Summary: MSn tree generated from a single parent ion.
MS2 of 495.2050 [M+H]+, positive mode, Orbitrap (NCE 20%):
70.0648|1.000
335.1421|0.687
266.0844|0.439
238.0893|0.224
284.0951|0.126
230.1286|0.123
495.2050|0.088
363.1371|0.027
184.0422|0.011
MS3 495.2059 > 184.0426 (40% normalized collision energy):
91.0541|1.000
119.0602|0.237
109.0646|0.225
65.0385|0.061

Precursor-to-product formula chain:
C26H31N4O4S+ -(C18H21N3O2)-> C8H10NO2S+
{"formula": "C26H30N4O4S", "smiles": "Cc1ccc(S(=O)(=O)N2CCCC(C(=O)N3CCCC3c3nc(-c4ccccc4C)no3)C2)cc1", "name": "1-(4-METHYLBENZENESULFONYL)-3-{2-[3-(2-METHYLPHENYL)-1,2,4-OXADIAZOL-5-YL]PYRROLIDINE-1-CARBONYL}PIPERIDINE"}
